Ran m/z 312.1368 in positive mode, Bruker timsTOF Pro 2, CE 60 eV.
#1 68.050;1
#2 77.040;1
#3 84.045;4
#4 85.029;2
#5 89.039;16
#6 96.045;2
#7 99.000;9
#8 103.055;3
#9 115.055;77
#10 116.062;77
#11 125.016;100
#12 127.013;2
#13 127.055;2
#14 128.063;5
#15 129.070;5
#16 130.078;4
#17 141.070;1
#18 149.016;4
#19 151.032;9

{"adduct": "[M+H]+", "candidate_formulas": "C16H22ClNO3 (+2.3 ppm), C14H24ClF2NS (+3.0 ppm), C22H17NO (-4.8 ppm); 34 CHNOPSFCl formulas within 10 ppm", "formula": "C16H22ClNO3", "groups": "carboxylic acid, alcohol, tertiary amine, benzene ring, aryl chloride", "smiles": "O=C(O)CC(O)CN1CCCCCC1c1ccc(Cl)cc1"}
